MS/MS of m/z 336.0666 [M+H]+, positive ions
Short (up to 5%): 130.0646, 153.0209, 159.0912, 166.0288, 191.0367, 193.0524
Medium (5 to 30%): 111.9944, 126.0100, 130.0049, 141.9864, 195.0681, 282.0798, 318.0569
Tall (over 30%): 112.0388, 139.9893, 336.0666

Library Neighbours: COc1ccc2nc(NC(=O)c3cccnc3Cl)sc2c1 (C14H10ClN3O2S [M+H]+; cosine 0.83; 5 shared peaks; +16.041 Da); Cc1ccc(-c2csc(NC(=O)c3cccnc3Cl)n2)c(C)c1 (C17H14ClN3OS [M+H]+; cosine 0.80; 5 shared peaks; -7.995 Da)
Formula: C16H15Cl2N3O
Smiles: O=C(Nc1cccc(Cl)c1N1CCCC1)c1cccnc1Cl
Instrument: Orbitrap ID-X
Collision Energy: merged NCE 20/45/60
